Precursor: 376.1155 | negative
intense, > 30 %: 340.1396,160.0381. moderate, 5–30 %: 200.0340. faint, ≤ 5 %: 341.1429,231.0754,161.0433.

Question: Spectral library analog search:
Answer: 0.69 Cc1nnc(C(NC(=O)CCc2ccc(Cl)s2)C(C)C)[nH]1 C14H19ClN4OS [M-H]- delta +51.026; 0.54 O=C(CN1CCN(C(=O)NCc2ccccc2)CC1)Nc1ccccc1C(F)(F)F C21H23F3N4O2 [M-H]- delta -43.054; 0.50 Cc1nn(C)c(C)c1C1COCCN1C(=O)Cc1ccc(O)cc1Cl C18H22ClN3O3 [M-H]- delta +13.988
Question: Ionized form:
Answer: [M+Cl]-
Question: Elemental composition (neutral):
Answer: C15H18F3N5O
Question: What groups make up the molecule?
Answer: amide, tertiary amine, benzene ring, trifluoromethyl
Question: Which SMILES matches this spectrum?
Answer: N(C(=O)CN(C)Cc1nnc(C)n1C)c1cccc(C(F)(F)F)c1
Question: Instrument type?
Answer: Bruker timsTOF Pro 2
Question: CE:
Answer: stepped 20/40/60 eV
Question: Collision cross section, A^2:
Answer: 263.0
